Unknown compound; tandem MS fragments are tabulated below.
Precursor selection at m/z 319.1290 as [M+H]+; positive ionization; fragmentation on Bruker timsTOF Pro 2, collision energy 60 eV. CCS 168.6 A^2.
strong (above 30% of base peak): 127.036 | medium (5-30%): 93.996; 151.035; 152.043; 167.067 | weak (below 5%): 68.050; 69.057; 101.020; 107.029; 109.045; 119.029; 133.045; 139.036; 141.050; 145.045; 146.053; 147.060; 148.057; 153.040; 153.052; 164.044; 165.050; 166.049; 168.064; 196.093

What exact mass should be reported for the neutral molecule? 318.1214
Which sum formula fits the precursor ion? C14H21F2N2O2S+
What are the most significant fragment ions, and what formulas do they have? 167.067 C10H9F2+; 152.043 C9H6F2+; 151.035 C9H5F2+; 127.036 C7H5F2+; 93.996 CH4NO2S+
Proposed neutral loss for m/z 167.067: C4H12N2O2S
From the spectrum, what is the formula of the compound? C14H20F2N2O2S
Can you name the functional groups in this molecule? sulfonamide, benzene ring, piperidine, aryl fluoride
Structure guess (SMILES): CCN(C)S(=O)(=O)N1CCCC(c2cc(F)ccc2F)C1
